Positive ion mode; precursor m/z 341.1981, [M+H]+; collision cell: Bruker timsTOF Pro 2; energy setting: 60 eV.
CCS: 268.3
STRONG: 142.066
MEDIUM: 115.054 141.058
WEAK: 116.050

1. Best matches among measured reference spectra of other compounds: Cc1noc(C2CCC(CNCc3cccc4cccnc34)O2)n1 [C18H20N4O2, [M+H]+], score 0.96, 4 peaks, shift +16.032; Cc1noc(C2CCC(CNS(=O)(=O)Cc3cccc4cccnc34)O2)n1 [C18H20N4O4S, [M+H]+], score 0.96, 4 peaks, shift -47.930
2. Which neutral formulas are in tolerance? C11H26ClFN8O (+1.8 ppm), C19H24N4O2 (+2.6 ppm), C16H30F2O3S (+7.2 ppm); 37 CHNOPSFCl formulas within 10 ppm
3. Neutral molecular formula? C19H24N4O2
4. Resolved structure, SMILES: O=C(CNC(=O)NCc1cccc2cccnc12)NC1CCCCC1
